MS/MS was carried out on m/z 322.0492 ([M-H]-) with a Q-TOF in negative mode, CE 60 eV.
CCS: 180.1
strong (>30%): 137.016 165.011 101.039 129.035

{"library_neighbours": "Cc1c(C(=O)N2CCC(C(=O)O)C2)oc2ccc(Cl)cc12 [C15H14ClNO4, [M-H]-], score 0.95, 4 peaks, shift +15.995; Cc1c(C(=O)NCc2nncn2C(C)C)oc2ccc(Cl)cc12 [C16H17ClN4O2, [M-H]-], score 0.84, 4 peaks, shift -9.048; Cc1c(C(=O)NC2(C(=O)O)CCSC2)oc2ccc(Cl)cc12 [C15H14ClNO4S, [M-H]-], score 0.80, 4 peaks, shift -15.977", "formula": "C15H14ClNO5", "fragments": "165.011 C9H6ClO-, 137.016 C8H6Cl-, 101.039 C8H5-", "smiles": "Cc1c(C(=O)N2CCOCC2C(=O)O)oc2ccc(Cl)cc12"}
